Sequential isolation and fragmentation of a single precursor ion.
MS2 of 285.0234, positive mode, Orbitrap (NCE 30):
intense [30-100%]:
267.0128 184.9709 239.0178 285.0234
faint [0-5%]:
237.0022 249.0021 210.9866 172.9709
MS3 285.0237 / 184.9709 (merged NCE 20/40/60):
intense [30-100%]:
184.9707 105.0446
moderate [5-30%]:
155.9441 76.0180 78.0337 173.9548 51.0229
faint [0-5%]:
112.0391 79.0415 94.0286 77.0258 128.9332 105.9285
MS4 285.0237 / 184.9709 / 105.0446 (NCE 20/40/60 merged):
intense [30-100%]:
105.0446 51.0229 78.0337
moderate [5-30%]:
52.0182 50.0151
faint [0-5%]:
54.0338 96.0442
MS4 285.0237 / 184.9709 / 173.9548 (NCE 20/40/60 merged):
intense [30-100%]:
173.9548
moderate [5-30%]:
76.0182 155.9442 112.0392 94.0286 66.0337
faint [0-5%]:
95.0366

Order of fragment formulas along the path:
C11H14BrN2O2+, minus C5H8O2 gives C6H6BrN2+, minus BrH gives C6H5N2+
1. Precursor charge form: [M+H]+
2. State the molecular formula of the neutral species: C11H13BrN2O2
3. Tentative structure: O=C(O)C1CCN(c2cccc(Br)n2)CC1
